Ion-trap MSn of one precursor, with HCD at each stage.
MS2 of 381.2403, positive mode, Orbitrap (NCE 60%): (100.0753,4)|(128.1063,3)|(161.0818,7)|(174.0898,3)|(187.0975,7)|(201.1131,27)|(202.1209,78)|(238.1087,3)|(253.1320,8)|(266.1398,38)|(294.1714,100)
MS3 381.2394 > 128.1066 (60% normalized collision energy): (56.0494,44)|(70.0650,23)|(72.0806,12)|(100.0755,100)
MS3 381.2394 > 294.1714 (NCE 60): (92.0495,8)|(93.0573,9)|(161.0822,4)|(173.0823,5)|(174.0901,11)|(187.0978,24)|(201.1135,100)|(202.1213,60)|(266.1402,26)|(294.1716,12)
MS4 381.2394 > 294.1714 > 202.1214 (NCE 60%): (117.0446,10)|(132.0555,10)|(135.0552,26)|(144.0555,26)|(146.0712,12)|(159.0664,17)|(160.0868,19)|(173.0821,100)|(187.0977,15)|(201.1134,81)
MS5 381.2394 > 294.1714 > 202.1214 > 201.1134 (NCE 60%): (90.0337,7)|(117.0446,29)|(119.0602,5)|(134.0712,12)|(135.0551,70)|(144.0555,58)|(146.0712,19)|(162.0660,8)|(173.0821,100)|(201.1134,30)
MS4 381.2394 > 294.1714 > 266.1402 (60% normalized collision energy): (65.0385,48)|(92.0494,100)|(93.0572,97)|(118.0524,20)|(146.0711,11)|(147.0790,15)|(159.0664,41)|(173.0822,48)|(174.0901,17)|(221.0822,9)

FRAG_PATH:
C21H29N6O+ -(C14H15N5)-> C7H14NO+
C21H29N6O+ -(C4H9NO)-> C17H20N5+ -(C6H6N)-> C11H14N4+ -(H)-> C11H13N4+
C21H29N6O+ -(C4H9NO)-> C17H20N5+ -(C2H4)-> C15H16N5+
{"adduct": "[M+H]+", "formula": "C21H28N6O", "smiles": "n1(Cc2ccncc2)c(C)c(C)c2c(NCCCN3CCOCC3)ncnc21"}
